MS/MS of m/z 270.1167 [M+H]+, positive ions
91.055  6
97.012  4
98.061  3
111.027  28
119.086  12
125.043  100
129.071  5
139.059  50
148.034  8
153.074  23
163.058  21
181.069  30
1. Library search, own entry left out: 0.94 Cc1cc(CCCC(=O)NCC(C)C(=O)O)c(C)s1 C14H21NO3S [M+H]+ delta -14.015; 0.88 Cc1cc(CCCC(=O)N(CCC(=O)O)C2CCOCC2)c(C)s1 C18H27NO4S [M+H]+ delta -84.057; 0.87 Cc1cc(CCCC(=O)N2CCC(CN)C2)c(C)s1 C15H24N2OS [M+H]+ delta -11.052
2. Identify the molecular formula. C13H19NO3S
3. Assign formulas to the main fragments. 181.069 C10H13OS+, 139.059 C8H11S+, 125.043 C7H9S+
4. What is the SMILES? Cc1cc(CCCC(=O)NCCC(=O)O)c(C)s1
5. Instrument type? Bruker timsTOF Pro 2
6. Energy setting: 40 eV
7. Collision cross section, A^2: 158.1
